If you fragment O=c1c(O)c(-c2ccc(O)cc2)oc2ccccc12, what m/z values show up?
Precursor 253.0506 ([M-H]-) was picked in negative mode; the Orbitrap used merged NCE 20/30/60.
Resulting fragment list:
dominant: m/z 197.0604 225.0553 [C14H9O3-] 253.0500 [C15H9O4-]
intermediate: m/z 95.0502 [C6H7O-] 121.0295 123.0451 133.0294 [C8H5O2-] 169.0659 195.0448 209.0605 [C14H9O2-]
minor: m/z 77.0395 [C6H5-] 92.0267 [C6H4O-] 167.0501 196.0527
